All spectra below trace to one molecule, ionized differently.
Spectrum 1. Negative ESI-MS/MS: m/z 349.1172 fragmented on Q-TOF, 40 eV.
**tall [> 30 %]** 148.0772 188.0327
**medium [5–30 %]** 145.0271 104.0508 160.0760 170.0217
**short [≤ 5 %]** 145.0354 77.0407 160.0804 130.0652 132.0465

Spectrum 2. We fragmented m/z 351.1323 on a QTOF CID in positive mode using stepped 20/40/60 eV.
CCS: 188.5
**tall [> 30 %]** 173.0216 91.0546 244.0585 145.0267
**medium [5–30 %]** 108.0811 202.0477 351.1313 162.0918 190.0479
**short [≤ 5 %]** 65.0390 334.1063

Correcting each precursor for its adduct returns 350.1245 from 349.1172 as [M-H]-, 350.1250 from 351.1323 as [M+H]+.
Formula: C18H17F3N2O2
Fragments: from the [M+H]+ precursor, 244.0585 C11H9F3NO2+, 173.0216 C8H4F3O+, 145.0267 C7H4F3+, 108.0811 C7H10N+, 91.0546 C7H7+
Smiles: O=C(CCNC(=O)c1cccc(C(F)(F)F)c1)NCc1ccccc1
Name: N-benzyl-3-{[3-(trifluoromethyl)phenyl]formamido}propanamide
